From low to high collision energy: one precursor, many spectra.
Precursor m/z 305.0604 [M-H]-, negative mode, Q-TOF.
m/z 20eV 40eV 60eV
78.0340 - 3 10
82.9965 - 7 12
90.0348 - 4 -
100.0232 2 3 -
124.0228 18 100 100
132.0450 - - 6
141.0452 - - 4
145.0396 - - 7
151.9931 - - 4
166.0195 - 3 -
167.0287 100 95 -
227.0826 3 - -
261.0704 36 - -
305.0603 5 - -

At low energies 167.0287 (C7H7N2OS-) dominates the spectrum; 124.0228 (C6H6NS-) does so at high energies.
1. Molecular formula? C14H14N2O4S
2. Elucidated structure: Cc1cc(CNC(=O)c2csc(C3CC3)n2)oc1C(=O)O
